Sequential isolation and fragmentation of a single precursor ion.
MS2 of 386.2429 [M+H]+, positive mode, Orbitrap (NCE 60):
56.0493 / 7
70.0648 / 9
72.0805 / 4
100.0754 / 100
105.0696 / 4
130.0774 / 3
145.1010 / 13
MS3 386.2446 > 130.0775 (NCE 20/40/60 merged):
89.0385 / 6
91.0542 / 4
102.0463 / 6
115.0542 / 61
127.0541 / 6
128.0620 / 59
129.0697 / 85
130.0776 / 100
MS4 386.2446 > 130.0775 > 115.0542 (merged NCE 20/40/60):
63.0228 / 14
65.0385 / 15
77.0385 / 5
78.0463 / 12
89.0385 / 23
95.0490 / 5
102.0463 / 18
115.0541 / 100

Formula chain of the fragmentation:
C22H32N3O3+ -(C12H22N3O3)-> C10H10+ -(CH3)-> C9H7+
{"formula": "C22H31N3O3", "smiles": "Cc1cc(C)cc(C2(C(=O)N3CCN(C(=O)CN4CCOCC4)CC3)CC2)c1"}
